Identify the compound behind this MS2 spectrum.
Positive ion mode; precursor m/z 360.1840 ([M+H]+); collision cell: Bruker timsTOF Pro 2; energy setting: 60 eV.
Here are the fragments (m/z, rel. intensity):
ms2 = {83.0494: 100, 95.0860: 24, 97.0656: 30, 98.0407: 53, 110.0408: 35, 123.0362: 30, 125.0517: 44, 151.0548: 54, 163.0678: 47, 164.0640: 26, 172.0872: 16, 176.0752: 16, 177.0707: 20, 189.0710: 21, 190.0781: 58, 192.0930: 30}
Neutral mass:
359.1758
Determine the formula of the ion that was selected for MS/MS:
C18H23FN5O2+
Fragment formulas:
151.0548 C9H8FO+, 110.0408 C6H5FN+, 97.0656 C6H9O+, 95.0860 C7H11+, 83.0494 C5H7O+
What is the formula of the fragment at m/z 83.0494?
C5H7O+
The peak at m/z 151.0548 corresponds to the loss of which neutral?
C9H15N5O
Top-ranked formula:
C18H22FN5O2
Rings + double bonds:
10
What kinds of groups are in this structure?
amide, benzene ring, aryl fluoride
What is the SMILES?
CC(C(=O)Nc1cc(-n2nnnc2C2CC2)ccc1F)C1CCOCC1
Which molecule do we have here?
N-[5-(5-cyclopropyl-1H-1,2,3,4-tetrazol-1-yl)-2-fluorophenyl]-2-(oxan-4-yl)propanamide
